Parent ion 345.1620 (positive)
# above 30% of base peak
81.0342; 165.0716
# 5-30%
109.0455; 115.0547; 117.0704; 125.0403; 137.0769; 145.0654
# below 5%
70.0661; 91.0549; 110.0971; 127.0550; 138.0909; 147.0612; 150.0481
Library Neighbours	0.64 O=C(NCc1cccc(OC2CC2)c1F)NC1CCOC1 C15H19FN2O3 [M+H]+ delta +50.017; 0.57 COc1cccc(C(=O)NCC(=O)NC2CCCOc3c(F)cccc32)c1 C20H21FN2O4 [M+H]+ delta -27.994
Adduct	[M+H]+
Formula	C19H21FN2O3
Fragments	165.0716 C10H10FO+, 117.0704 C9H9+, 109.0455 C7H6F+
Diagnostic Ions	109.0455 = fluorobenzyl
Groups	urea; benzene ring; furan; aryl fluoride
Smiles	O=C(NC1CCCOc2c(F)cccc21)N(Cc1ccoc1)C1CC1
Instrument	Bruker timsTOF Pro 2
Collision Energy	40 eV
Ccs	177.3
